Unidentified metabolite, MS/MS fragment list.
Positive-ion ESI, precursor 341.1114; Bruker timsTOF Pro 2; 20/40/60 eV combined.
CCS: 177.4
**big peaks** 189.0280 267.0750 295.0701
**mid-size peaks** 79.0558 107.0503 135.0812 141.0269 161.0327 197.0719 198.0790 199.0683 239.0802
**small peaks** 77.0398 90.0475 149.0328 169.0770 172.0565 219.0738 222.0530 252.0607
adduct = [M+H]+
neutral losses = C2H6O (ethanol) to 295.0701, C3H6O2 (C3H6O2 (methyl acetate or propionic acid)) to 267.0750
formula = C16H15F3N2O3
smiles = CCOC(C(=O)Nc1cc(C(F)(F)F)c[nH]c1=O)c1ccccc1
name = 2-ethoxy-N-[2-oxo-5-(trifluoromethyl)-1,2-dihydropyridin-3-yl]-2-phenylacetamide
